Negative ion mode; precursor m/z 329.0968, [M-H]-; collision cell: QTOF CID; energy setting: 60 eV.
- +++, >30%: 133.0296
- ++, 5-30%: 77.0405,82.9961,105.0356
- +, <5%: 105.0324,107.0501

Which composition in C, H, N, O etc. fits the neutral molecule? C17H18N2O3S. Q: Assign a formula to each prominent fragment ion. 133.0296 C8H5O2-; 105.0356 C7H5O-; 82.9961 C4H3S-; 77.0405 C6H5-. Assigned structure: c1(O)ccccc1CC(=O)N1CCN(C(=O)c2ccsc2)CC1.
